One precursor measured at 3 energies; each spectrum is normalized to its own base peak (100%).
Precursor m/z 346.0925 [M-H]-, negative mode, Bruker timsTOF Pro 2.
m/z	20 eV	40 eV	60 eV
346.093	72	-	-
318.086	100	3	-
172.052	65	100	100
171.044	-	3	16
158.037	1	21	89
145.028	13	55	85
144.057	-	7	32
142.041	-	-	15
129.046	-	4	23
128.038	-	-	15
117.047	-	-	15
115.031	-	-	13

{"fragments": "145.028 C7H4F3-; 144.057 C8H6N3-; 142.041 C8H4N3-", "formula": "C16H12F3N5O", "smiles": "n1(-c2ccc(C)c(NC(=O)c3ccc(C(F)(F)F)cc3)c2)cnnn1"}
